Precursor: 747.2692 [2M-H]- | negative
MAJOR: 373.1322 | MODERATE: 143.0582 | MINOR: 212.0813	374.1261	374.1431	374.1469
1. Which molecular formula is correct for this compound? C21H18N4O3
2. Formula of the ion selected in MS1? C42H35N8O6-
3. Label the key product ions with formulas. 373.1322 C21H17N4O3-, 212.0813 C12H10N3O-
4. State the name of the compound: N-{1-[4-(1H-imidazol-1-yl)phenyl]ethyl}-2-methyl-1,3-dioxo-2,3-dihydro-1H-isoindole-5-carboxamide
5. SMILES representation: C1(=O)c2ccc(C(=O)NC(C)c3ccc(-n4ccnc4)cc3)cc2C(=O)N1C
6. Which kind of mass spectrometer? Bruker timsTOF Pro 2
7. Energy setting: 40 eV
8. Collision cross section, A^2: 276.4
